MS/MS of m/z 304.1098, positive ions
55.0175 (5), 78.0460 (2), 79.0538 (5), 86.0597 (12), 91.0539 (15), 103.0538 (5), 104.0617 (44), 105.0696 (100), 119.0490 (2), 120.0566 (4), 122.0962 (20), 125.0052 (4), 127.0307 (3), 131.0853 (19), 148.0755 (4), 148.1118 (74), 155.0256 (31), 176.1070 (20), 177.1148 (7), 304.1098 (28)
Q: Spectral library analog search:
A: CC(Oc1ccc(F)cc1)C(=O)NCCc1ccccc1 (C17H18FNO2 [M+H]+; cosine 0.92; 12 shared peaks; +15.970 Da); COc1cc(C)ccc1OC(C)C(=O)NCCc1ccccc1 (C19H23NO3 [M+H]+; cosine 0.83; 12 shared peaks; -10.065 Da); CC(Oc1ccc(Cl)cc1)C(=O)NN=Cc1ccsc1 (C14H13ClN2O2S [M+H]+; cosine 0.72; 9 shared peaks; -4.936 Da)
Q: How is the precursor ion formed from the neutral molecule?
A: [M+H]+
Q: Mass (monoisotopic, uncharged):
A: 303.1026
Q: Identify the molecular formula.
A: C17H18ClNO2
Q: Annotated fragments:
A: 176.1070 C11H14NO+; 155.0256 C8H8ClO+; 148.1118 C10H14N+; 105.0696 C8H9+; 104.0617 C8H8+
Q: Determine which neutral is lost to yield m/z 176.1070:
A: C6H5ClO
Q: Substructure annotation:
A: amide; benzene ring; aryl chloride
Q: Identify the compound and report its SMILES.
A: CC(Oc1ccccc1Cl)C(=O)NCCc1ccccc1
Q: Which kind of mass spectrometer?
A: Orbitrap ID-X
Q: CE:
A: merged NCE 20/30/60
